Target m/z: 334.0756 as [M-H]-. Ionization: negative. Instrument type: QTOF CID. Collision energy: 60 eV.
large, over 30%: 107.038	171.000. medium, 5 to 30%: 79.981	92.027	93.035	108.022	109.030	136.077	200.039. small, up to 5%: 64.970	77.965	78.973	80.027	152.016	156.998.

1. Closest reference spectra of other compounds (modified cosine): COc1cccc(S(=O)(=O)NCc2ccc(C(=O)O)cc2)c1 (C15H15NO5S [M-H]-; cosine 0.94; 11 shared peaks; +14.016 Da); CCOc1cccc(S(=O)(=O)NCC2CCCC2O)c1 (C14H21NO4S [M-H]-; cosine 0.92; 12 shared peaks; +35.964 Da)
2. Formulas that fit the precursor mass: C12H13F4N5S (+0.3 ppm), C16H17NO5S (+0.4 ppm), C11H12F3N5O4 (-3.8 ppm); 78 CHNOPSFCl formulas within 10 ppm
3. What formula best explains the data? C16H17NO5S
4. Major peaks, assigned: 200.039 C8H10NO3S-, 171.000 C6H5NO3S-, 136.077 C8H10NO-, 93.035 C6H5O-, 92.027 C6H4O-, 79.981 H2NO2S-, 77.965 NO2S-
5. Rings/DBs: 9
6. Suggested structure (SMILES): CCOc1cccc(S(=O)(=O)NCc2cccc(C(=O)O)c2)c1
7. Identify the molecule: 3-[(3-ethoxybenzenesulfonamido)methyl]benzoic acid
